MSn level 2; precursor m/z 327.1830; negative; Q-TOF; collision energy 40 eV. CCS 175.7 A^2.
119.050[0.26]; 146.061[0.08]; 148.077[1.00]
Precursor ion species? [M-H]-
What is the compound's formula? C18H24N4O2
How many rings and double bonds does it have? 9
Substructures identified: phenol; urea; benzene ring; pyrazole
Give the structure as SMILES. Cn1nc(C)c(CCNC(=O)N2CCc3ccc(O)cc3C2)c1C
